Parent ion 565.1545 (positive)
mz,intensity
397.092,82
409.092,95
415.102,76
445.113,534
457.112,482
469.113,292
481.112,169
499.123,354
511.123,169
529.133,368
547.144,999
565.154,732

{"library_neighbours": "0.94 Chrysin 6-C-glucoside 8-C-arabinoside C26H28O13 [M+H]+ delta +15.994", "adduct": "[M+H]+", "neutral_mass": "564.1479", "formula": "C26H28O14", "fragments": "547.144 C26H27O13+, 529.133 C26H25O12+, 511.123 C26H23O11+, 499.123 C25H23O11+, 481.112 C25H21O10+, 469.113 C24H21O10+, 457.112 C23H21O10+, 445.113 C22H21O10+", "neutral_losses": "H2O (water) to 547.144, H4O2 (two waters) to 529.133", "np_class": "Shikimates and Phenylpropanoids / Flavonoids / Flavones", "smiles": "c1(-c2ccc(O)cc2)cc(=O)c2c(O)c(C3OC(CO)C(O)C(O)C3O)c(O)c(C3OCC(O)C(O)C3O)c2o1", "name": "Vicenin 3", "instrument": "Orbitrap ID-X", "collision_energy": "NCE 15"}
